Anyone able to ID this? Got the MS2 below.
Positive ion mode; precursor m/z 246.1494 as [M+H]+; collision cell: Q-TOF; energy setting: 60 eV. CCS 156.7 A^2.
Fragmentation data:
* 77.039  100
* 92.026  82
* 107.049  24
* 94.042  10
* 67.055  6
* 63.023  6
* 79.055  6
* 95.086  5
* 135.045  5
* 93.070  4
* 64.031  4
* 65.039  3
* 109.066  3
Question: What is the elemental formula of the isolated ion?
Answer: C15H20NO2+
Question: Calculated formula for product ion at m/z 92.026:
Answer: C6H4O+
Question: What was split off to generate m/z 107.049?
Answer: C8H13NO
Question: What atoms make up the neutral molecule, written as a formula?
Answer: C15H19NO2
Question: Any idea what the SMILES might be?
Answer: COc1cccc(C(=O)NC2CCCC3CC32)c1
